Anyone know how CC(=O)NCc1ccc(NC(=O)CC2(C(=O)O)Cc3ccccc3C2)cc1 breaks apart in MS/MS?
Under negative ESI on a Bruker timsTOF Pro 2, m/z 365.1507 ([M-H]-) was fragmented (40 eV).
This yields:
Short at m/z 127.0558 [C10H7-], 131.0503 [C9H7O-], 156.0539, 201.0582, 319.1432 [C20H19N2O2-], 329.1302 [C21H17N2O2-].
Medium at m/z 115.0542 [C9H7-], 129.0715 [C10H9-], 163.0879 [C9H11N2O-], 347.1420 [C21H19N2O3-].
Tall at m/z 157.0657 [C11H9O-], 183.0450 [C12H7O2-].
